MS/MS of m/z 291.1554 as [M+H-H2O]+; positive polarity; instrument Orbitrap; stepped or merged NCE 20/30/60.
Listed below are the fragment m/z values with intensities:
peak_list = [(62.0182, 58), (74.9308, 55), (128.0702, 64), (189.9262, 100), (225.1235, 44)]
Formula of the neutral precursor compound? C12H24N2O7. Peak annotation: 225.1235 C11H17N2O3+; 128.0702 C6H10NO2+. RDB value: 2. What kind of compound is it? Organic acids and derivatives > Carboxylic acids and derivatives > Amino acids, peptides, and analogues. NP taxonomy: Carbohydrates; Aminosugars and aminoglycosides. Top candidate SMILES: NC(CCCCNCC(=O)C(O)C(O)C(O)CO)C(=O)O. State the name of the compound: fructosyl-lysine. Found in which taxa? Escherichia coli.
